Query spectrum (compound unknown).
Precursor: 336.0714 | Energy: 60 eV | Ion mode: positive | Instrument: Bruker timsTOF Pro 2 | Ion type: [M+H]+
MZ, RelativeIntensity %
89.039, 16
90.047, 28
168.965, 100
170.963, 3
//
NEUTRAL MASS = 335.0633
PRECURSOR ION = C15H19BrN3O+
FRAGMENTS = 168.965 C7H6Br+; 90.047 C7H6+; 89.039 C7H5+
FORMULA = C15H18BrN3O
RDBE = 8
GROUPS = amide; benzene ring; imidazole; aryl bromide
SMILES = CCC(=O)N(CCn1ccnc1)Cc1ccccc1Br
NAME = N-[(2-bromophenyl)methyl]-N-[2-(1H-imidazol-1-yl)ethyl]propanamide
